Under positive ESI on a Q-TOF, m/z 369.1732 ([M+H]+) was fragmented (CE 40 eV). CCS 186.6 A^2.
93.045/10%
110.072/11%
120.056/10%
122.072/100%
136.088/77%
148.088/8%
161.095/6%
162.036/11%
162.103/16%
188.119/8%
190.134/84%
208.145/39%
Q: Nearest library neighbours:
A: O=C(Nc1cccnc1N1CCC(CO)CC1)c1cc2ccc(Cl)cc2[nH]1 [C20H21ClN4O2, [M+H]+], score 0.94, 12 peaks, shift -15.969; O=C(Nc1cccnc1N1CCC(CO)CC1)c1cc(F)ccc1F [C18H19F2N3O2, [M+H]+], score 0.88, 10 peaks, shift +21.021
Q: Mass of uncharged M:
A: 368.1649
Q: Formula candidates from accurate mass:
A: C12H23ClF2N8O (+2.1 ppm), C20H21FN4O2 (+2.9 ppm), C12H22F6N4O2 (+3.3 ppm), C15H19F3N8 (-6.9 ppm), C10H25N8O5P (-7.1 ppm); 69 CHNOPSFCl formulas within 10 ppm
Q: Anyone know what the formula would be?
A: C20H21FN4O2
Q: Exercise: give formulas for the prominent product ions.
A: 162.103 C9H12N3+, 162.036 C9H5FNO+, 122.072 C6H8N3+
Q: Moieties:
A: amide, alcohol, benzene ring, pyridine, indole, piperidine, aryl fluoride
Q: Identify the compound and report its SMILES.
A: O=C(Nc1cccnc1N1CCC(CO)CC1)c1cc2c(F)cccc2[nH]1
